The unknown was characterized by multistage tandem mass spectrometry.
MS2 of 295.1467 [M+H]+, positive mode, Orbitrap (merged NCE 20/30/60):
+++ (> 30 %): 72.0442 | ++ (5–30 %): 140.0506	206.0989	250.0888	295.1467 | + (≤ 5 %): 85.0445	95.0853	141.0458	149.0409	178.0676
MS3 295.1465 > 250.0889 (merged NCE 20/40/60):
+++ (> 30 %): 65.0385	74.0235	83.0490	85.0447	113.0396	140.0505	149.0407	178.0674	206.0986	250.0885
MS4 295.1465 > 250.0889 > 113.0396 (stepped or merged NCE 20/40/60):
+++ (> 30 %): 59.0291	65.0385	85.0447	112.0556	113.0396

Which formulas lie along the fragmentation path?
C12H21F2N2O4+ -(C2H7N)-> C10H14F2NO4+ -(C4H8FNO3)-> C6H6FO+
{"formula": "C12H20F2N2O4", "smiles": "CCOC(=O)C(F)(F)C1(O)CCN(C(=O)N(C)C)CC1"}
